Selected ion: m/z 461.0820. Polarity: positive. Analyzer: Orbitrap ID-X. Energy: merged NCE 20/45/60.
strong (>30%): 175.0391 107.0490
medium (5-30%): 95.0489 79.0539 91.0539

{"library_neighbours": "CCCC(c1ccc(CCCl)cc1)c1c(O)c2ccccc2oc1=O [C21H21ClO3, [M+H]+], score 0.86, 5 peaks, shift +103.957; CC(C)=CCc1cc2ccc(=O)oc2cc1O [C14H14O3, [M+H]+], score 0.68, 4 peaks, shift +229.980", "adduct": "[M+H]+", "formula": "C21H14F6O5", "precursor_ion": "C21H15F6O5+", "fragments": "175.0391 C10H7O3+, 107.0490 C7H7O+, 95.0489 C6H7O+", "diagnostic_ions": "91.0539 = benzyl/tropylium", "groups": "ester, benzene ring, trifluoromethyl", "smiles": "c12ccccc1oc(=O)c(Cc1ccc(C(=O)OC(C)(C(F)(F)F)C(F)(F)F)cc1)c2O", "name": "Tecarfarin"}
